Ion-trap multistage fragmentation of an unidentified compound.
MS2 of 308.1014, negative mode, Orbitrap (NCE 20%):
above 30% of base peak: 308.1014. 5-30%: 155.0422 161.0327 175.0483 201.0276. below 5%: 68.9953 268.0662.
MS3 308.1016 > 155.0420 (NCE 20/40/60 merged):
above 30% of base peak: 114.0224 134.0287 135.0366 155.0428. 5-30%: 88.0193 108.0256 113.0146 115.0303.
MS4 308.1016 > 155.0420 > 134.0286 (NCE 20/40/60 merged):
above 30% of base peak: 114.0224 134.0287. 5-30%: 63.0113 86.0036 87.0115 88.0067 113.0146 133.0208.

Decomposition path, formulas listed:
C15H13F3N3O- -(C8H8FNO)-> C7H5F2N2- -(FH2)-> C7H3FN2-
Which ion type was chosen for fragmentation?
[M-H]-
Based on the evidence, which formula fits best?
C15H14F3N3O
Candidate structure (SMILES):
c1(CNC(=O)CNc2ccc(C(F)(F)F)cn2)ccccc1
